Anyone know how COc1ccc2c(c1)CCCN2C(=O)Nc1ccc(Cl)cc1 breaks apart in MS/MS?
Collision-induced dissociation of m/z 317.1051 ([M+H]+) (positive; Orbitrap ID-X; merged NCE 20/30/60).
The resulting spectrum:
SMALL	121.052	132.081 [C9H10N+]	133.088 [C9H11N+]	163.099
MEDIUM	126.010 [C6H5ClN+]	130.065 [C9H8N+]	131.073 [C9H9N+]	147.068	148.076 [C9H10NO+]	149.083	162.055 [C9H8NO2+]
LARGE	136.076 [C8H10NO+]	162.091 [C10H12NO+]	164.107 [C10H14NO+]	190.086 [C11H12NO2+]	317.105 [C17H18ClN2O2+]
